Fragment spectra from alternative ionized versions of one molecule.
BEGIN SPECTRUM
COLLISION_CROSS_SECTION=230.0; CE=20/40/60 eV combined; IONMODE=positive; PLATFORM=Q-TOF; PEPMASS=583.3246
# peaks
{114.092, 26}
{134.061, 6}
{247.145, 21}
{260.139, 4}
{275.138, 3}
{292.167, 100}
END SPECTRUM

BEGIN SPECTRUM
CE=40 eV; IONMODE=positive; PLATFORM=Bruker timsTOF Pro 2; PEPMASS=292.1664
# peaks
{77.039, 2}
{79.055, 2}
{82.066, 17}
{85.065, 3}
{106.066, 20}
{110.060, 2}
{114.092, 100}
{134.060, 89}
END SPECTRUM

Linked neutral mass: 291.1587 from 583.3246 as [2M+H]+; 291.1591 from 292.1664 as [M+H]+
Formula: C15H21N3O3
Fragments: from the [M+H]+ precursor, 134.060 C8H8NO+; 114.092 C6H12NO+; 106.066 C7H8N+; 85.065 C5H9O+; 82.066 C5H8N+
Smiles: COCC1(C(N)=O)CCCN1C(=O)Cc1ccc(C)nc1
Name: 2-(methoxymethyl)-1-[2-(6-methylpyridin-3-yl)acetyl]pyrrolidine-2-carboxamide
